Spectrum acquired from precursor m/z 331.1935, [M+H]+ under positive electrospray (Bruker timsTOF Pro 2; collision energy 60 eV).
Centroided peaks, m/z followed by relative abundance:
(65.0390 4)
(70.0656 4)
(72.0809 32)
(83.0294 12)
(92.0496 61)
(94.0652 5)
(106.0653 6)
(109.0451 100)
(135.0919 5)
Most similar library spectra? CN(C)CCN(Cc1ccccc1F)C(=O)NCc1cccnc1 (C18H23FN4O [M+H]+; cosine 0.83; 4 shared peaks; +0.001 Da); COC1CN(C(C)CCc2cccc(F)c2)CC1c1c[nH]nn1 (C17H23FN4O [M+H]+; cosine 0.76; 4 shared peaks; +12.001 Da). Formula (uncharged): C18H23FN4O. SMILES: CN(C)CCN(Cc1cccnc1)C(=O)NCc1ccccc1F.
